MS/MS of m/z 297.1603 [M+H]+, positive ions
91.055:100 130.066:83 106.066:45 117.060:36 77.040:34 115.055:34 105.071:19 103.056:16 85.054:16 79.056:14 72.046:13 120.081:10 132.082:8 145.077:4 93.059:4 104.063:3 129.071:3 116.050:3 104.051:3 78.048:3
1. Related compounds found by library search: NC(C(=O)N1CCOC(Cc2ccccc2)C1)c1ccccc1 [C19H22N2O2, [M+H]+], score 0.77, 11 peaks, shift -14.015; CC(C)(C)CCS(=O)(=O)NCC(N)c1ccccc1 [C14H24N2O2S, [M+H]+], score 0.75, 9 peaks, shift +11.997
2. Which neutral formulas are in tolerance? C18H20N2O2 (+1.8 ppm), C15H24ClF3 (+3.9 ppm), C13H20F4N2O (+6.2 ppm), C13H26FO4P (-7.6 ppm), C11H25N2O5P (+9.8 ppm); 24 CHNOPSFCl formulas within 10 ppm
3. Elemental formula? C18H20N2O2
4. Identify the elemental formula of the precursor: C18H21N2O2+
5. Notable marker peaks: 91.055 = benzyl/tropylium, 77.040 = phenyl
6. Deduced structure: O=C(CN1CCOCC1c1ccccc1)Nc1ccccc1
7. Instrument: Bruker timsTOF Pro 2
8. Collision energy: 60 eV
9. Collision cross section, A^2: 168.2
